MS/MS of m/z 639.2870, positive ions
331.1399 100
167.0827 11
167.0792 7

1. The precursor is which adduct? [2M+Na]+
2. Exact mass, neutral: 308.1485
3. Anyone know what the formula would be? C14H20N4O4
4. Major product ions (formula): 167.0792 C6H12N2NaO2+
5. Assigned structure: COc1ncc(C)cc1NC(=O)NCC(=O)N1CCOCC1
6. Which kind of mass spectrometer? Bruker timsTOF Pro 2
7. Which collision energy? 40 eV
8. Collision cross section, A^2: 246.2
